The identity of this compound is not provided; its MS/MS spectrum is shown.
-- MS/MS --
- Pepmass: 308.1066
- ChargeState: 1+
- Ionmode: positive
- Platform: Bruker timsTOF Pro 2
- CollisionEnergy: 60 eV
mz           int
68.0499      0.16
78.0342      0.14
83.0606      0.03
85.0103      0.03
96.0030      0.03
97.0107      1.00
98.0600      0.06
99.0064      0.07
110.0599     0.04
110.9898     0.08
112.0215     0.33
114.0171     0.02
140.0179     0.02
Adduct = [M+H]+
Formula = C14H17N3O3S
Smiles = CC(=O)NCc1ccc(C(=O)NCc2c(C)noc2C)s1
